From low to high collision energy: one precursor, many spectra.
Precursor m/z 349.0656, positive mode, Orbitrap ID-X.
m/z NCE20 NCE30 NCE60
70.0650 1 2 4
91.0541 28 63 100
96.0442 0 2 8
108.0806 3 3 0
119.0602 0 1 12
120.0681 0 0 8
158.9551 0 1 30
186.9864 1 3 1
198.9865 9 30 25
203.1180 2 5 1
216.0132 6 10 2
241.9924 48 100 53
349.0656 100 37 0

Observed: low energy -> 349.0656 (C15H18BrN4O+) base peak; high energy -> 91.0541 (C7H7+) base peak.
- In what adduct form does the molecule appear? [M+H]+
- Composition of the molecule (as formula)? C15H17BrN4O
- SMILES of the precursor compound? O=C(NCc1ccccc1)N1CC(Cn2cc(Br)cn2)C1
